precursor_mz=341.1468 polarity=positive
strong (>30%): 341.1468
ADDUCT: [M+H]+
FORMULA: C17H19F3N2O2
INSTRUMENT: Orbitrap ID-X
COLLISION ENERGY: NCE 20
